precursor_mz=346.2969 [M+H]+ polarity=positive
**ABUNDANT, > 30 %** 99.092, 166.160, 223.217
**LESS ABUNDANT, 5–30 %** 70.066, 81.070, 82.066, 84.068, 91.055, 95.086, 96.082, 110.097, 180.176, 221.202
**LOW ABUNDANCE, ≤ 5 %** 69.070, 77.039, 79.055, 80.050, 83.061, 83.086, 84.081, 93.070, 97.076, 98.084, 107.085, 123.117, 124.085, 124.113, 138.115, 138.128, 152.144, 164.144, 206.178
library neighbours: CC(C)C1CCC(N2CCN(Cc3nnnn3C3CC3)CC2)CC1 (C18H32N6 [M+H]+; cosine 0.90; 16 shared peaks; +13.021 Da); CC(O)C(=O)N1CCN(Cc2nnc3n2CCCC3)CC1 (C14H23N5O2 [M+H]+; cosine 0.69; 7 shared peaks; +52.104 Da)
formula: C20H35N5
fragments: 223.217 C14H27N2+; 166.160 C11H20N+; 99.092 C5H11N2+
smiles: CC(C)C1CCC(N2CCN(Cc3nnc4n3CCCC4)CC2)CC1
instrument: Bruker timsTOF Pro 2
collision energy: 60 eV
ccs: 187.9
